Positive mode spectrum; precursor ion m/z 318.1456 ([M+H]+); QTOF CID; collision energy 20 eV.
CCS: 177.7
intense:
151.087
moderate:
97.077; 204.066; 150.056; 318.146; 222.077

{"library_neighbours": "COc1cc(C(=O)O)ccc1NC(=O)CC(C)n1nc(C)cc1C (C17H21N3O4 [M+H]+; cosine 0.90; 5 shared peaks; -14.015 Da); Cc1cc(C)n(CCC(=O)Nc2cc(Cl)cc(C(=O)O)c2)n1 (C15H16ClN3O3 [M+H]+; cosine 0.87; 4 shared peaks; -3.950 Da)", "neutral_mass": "317.1376", "formula": "C16H19N3O4", "fragments": "222.077 C11H12NO4+, 204.066 C11H10NO3+, 151.087 C8H11N2O+, 150.056 C8H8NO2+, 97.077 C5H9N2+", "smiles": "COc1ccc(NC(=O)CCn2nc(C)cc2C)c(C(=O)O)c1"}
